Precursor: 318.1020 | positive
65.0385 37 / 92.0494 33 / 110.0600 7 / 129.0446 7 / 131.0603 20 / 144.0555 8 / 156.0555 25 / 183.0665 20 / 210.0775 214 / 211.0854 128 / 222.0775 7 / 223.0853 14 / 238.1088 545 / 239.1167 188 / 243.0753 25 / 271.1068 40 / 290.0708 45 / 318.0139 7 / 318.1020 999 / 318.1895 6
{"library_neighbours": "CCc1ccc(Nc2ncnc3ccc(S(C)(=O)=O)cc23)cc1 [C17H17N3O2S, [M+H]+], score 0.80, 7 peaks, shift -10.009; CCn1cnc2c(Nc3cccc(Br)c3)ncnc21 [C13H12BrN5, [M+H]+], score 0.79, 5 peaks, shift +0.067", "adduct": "[M+H]+", "formula": "C14H15N5O2S", "rdbe": "10", "smiles": "CCn1cnc2c(Nc3ccc(S(C)(=O)=O)cc3)ncnc21", "instrument": "Orbitrap ID-X, MSn scans merged into one pseudo-MS2", "collision_energy": "merged NCE 20/40/45/60"}
